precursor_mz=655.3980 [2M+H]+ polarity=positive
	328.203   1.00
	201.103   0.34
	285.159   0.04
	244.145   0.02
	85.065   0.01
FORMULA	C19H25N3O2
SMILES	NCCCn1ccc2cc(C(=O)N3CCOCC34CCC4)ccc21
INSTRUMENT	Bruker timsTOF Pro 2
COLLISION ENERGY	20/40/60 eV combined
CCS	257.5
